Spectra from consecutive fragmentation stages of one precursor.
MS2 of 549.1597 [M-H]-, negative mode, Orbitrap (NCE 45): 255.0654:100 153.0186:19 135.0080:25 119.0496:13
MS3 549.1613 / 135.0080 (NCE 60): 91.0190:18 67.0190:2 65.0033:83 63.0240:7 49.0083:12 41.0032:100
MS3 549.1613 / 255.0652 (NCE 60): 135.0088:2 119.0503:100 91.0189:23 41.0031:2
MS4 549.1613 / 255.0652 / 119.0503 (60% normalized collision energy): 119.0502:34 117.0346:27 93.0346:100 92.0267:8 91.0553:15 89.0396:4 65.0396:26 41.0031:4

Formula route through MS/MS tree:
C26H29O13-, minus C19H26O10 gives C7H3O3-
C26H29O13-, minus C11H18O9 gives C15H11O4-, minus C7H4O3 gives C8H7O-
State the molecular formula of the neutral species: C26H30O13. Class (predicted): Phenylpropanoids and polyketides / Flavonoids. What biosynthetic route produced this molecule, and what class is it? Shikimates and Phenylpropanoids / Flavonoids / Chalcones. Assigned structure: O=C(C=Cc1ccc(OC2OC(CO)C(O)C(O)C2OC2OCC(O)(CO)C2O)cc1)c1ccc(O)cc1O. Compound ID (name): Isoliquiritin apioside. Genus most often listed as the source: Glycyrrhiza.
